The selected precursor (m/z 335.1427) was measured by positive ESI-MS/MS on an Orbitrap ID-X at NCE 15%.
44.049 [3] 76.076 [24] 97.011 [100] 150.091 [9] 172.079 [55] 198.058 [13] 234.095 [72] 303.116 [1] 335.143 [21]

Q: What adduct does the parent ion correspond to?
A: [M+H]+
Q: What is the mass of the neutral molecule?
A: 334.1351
Q: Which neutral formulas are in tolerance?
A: C15H16F2N6O (+0.2 ppm), C17H22N2O3S (+0.9 ppm), C14H23FN2O4S (-2.5 ppm), C18H15FN6 (+3.6 ppm), C15H27O4PS (-4.0 ppm); 33 CHNOPSFCl formulas within 5 ppm
Q: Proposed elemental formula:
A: C17H22N2O3S
Q: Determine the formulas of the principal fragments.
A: 198.058 C9H12NO2S+, 172.079 C8H14NOS+, 97.011 C5H5S+, 76.076 C3H10NO+, 44.049 C2H6N+
Q: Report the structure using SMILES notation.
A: CCOc1ccccc1NC(=O)N(CCOC)Cc1ccsc1
